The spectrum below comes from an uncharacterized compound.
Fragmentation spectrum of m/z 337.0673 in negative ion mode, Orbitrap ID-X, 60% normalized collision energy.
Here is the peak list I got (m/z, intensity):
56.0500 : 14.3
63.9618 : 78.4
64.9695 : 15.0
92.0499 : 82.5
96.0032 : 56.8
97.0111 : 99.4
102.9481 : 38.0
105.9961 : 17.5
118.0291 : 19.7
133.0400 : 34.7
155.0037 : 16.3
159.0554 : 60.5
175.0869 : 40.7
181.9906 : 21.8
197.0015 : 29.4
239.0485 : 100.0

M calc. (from [M-H]-): 337.0673 + 1.0073 = 338.0746 Da
A 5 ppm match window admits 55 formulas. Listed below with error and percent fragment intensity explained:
C12H16F2N2O5S -0.7 ppm, 95%
C15H15FN2O4S +2.7 ppm, 95%
C11H20ClN4O2PS +3.7 ppm, 88%
C15H18N2O3S2 -3.9 ppm, 95%
Candidate C15H18N2O3S2 preferred (-3.9 ppm, RDBE 8); candidates such as C12H16F2N2O5S achieve the same coverage only with more heteroatom kinds.
Formulas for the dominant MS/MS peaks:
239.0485 C10H11N2O3S-, loss of C5H6S
97.0111 C5H5S-, loss of C10H12N2O3S
96.0032 C5H4S-, loss of C10H13N2O3S
92.0499 C6H6N-, loss of C9H11NO3S2
63.9618 O2S-, loss of C15H17N2OS
Candidate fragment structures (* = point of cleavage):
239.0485 *C(=O)Nc1ccc(S(=O)(=O)NC(C)C)cc1
97.0111 *Cc1cccs1
96.0032 *Cc1cccs1
92.0499 *Nc1ccc(*)cc1
The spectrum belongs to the C15H18N2O3S2 compound CC(C)NS(=O)(=O)c1ccc(NC(=O)Cc2cccs2)cc1.
